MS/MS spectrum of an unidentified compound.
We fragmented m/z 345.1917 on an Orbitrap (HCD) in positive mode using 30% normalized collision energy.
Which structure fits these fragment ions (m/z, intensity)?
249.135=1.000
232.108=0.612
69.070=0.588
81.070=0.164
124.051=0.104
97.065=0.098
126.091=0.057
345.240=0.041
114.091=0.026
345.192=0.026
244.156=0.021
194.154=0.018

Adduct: [M+H]+. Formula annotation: C18H24N4O3. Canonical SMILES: Cc1nc(-c2noc(C3CCC(NC(=O)C4CCCC4)CC3)n2)co1.
